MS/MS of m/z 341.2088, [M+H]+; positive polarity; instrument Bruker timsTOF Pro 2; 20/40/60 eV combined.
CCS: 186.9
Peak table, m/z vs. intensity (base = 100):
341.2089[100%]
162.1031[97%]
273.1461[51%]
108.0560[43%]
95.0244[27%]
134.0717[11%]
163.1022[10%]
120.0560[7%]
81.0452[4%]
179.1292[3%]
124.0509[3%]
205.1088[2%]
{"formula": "C18H24N6O", "smiles": "O=C(NCC1CCCN1c1cccnn1)c1ccnn1C1CCCC1"}
